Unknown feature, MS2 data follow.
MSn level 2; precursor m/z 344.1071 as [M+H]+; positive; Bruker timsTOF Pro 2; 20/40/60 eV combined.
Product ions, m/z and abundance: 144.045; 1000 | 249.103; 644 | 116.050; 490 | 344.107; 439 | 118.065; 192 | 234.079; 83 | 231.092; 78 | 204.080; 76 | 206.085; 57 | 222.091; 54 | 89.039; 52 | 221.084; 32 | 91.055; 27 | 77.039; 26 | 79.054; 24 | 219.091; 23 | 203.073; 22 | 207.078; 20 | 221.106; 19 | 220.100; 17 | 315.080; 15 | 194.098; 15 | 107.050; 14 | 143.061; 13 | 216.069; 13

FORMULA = C17H17N3O3S
SMILES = CNS(=O)(=O)c1cc(NC(=O)c2ccc3[nH]ccc3c2)ccc1C
